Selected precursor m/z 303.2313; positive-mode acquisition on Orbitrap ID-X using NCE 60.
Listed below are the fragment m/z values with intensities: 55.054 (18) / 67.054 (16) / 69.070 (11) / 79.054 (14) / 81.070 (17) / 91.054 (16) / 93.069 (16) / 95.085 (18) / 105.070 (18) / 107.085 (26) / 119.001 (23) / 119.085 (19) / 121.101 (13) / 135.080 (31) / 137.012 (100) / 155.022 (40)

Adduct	[M+H-H2O]+
Formula	C20H32O3
Class	Lipids and lipid-like molecules > Prenol lipids > Diterpenoids
Name	DITERPENE DERIV 329
Smiles	CC1=CC(=O)CC2C1(C)CCC(C)C2(C)CCC(C)CC(=O)O
Main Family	Asteraceae
